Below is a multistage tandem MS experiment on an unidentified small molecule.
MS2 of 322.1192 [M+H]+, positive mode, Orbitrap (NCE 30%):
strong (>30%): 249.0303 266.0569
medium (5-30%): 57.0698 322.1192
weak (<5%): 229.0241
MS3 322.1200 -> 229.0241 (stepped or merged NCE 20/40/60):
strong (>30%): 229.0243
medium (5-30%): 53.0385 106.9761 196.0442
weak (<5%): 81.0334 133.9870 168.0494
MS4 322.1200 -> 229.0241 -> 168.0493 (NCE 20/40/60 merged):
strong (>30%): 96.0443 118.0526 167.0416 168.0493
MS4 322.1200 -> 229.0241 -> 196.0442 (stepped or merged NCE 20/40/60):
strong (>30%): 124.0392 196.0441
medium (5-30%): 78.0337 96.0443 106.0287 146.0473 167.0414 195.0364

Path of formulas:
C13H19F3N3OS+ -(C4H12FN)-> C9H7F2N2OS+ -(HS)-> C9H6F2N2O+
Q: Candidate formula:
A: C13H18F3N3OS
Q: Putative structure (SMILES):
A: C(F)(F)(F)c1csc(N2CCC(C(=O)NC(C)(C)C)C2)n1
Q: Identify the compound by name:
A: N-tert-butyl-1-[4-(trifluoromethyl)-1,3-thiazol-2-yl]pyrrolidine-3-carboxamide
